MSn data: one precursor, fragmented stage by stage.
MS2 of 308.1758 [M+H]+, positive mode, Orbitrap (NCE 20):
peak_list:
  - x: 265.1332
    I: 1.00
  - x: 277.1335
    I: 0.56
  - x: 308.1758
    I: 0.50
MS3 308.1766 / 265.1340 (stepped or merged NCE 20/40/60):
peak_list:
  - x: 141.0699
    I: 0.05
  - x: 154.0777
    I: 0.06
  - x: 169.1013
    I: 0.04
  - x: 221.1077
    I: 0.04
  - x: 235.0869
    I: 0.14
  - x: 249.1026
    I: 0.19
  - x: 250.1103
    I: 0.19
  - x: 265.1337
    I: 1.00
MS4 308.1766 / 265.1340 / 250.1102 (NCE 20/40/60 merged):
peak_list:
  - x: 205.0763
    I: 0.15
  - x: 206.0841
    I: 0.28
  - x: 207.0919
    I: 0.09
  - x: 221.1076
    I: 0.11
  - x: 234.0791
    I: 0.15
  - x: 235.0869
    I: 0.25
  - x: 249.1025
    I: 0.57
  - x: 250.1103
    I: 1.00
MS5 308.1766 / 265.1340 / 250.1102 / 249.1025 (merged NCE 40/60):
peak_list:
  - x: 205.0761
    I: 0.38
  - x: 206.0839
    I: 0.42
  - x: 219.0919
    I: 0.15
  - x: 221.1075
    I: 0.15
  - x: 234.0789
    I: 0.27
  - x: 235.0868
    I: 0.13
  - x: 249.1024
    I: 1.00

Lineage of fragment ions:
C19H22N3O+, minus C2H5N gives C17H17N2O+, minus CH3 gives C16H14N2O+, minus H gives C16H13N2O+
Determine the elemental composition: C19H21N3O. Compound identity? Alcaftadine. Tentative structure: c1(C=O)cnc2n1CCc1ccccc1C2=C1CCN(C)CC1.
